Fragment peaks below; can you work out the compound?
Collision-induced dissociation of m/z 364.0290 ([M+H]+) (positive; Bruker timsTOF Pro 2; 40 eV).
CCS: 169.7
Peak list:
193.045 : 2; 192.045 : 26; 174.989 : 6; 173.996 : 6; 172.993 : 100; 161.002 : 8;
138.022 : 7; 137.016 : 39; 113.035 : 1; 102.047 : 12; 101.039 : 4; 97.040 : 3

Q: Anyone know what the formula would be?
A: C13H15Cl2N3O3S
Q: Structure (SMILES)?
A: Cc1onc(N)c1S(=O)(=O)N(C)C(C)c1ccc(Cl)cc1Cl
